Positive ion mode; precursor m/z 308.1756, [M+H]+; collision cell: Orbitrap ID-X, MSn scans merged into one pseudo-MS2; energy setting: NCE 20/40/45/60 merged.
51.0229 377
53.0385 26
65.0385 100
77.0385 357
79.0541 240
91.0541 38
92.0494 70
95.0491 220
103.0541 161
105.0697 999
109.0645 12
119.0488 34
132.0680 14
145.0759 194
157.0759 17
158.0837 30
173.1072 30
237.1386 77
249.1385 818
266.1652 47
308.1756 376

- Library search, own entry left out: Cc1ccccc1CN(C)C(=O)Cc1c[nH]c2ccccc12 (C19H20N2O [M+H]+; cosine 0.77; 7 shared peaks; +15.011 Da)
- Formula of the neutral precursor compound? C19H21N3O
- Which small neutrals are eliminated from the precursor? C2H2O (ketene) to 266.1652
- Informative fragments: 91.0541 = benzyl/tropylium, 77.0385 = phenyl
- Degree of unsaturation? 11
- Structure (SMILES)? CC(=O)NCCc1nc2ccccc2n1CCc1ccccc1
